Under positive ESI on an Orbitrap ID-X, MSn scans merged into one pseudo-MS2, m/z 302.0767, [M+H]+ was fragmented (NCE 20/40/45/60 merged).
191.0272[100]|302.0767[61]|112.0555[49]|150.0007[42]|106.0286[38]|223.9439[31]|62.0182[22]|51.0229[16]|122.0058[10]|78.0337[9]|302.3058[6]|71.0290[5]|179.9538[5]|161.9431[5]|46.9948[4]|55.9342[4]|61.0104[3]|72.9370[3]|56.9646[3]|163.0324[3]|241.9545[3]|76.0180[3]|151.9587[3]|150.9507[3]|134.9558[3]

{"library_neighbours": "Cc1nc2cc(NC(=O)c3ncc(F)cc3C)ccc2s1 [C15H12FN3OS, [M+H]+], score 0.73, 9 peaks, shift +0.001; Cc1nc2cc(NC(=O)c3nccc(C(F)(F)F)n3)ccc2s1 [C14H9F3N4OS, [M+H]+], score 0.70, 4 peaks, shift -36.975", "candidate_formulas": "C11H15ClF3NO3 (+0.6 ppm), C12H13F2N3O2S (-0.8 ppm), C10H7F4N7 (-1.6 ppm), C15H12FN3OS (+3.0 ppm), C14H14ClF2NO2 (+4.4 ppm); 21 CHNOPSFCl formulas within 5 ppm", "formula": "C15H12FN3OS", "precursor_ion": "C15H13FN3OS+", "groups": "amide, benzene ring, pyridine, thiazole, aryl fluoride", "smiles": "Cc1nc2cc(NC(=O)c3ccc(F)c(C)n3)ccc2s1"}
